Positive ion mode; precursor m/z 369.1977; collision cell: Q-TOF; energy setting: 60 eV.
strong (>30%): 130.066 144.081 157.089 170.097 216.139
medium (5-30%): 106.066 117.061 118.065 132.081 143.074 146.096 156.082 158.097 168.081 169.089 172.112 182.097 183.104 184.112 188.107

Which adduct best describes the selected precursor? [M+H]+
Deduce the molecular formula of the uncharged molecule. C22H25FN2O2
Top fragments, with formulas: 216.139 C14H18NO+; 172.112 C12H14N+; 170.097 C12H12N+; 158.097 C11H12N+; 157.089 C11H11N+
Tentative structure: CC(C(=O)NCc1ccccc1F)N1CC2(CCOCC2)c2ccccc21
Proper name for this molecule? 2-{1,2-dihydrospiro[indole-3,4'-oxan]-1-yl}-N-[(2-fluorophenyl)methyl]propanamide
